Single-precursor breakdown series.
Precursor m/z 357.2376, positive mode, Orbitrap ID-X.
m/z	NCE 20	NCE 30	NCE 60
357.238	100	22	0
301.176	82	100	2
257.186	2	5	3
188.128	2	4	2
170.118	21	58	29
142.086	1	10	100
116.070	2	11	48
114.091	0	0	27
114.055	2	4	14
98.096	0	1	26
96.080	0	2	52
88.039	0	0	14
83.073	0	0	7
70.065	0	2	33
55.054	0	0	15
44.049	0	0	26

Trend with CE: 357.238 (C18H33N2O5+) dominant early, 142.086 (C7H12NO2+) dominant late.
Determine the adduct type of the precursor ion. [M+H]+
Note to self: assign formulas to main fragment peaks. 301.176 C14H25N2O5+; 170.118 C9H16NO2+; 142.086 C7H12NO2+; 116.070 C5H10NO2+; 114.091 C6H12NO+; 114.055 C5H8NO2+; 98.096 C6H12N+; 96.080 C6H10N+
Proposed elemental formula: C18H32N2O5
Suggested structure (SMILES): C(C)(C)(C)OC(=O)NC1CC(OC2CCN(CC(=O)OCC)CC2)C1
